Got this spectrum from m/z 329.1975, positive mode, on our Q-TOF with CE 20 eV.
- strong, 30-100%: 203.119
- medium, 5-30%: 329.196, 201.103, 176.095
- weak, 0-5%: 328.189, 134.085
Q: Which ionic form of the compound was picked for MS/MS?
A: [M+H]+
Q: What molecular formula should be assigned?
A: C18H24N4O2
Q: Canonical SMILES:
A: CCCCc1noc(C(C)Nc2ccc3c(c2)CCN3C(C)=O)n1
